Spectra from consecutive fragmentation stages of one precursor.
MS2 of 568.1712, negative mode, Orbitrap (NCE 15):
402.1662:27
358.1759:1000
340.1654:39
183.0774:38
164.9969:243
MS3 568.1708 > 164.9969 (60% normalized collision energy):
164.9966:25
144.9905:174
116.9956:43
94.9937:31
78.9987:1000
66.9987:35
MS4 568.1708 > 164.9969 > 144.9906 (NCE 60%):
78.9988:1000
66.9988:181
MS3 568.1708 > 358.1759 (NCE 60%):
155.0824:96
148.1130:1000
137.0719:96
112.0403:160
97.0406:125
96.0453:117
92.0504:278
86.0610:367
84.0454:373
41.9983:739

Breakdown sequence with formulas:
C26H26F4N3O7- -(C20H25N3O6)-> C6HF4O-
Adduct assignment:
[M-H]-
Molecular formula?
C26H27F4N3O7
Class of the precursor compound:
Organic acids and derivatives > Peptidomimetics > Hybrid peptides
Proposed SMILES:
C(=O)(O)CC(NC(=O)C(C)NC(=O)C(=O)Nc1ccccc1C(C)(C)C)C(=O)COc1c(F)c(F)cc(F)c1F
Substance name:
Emricasan
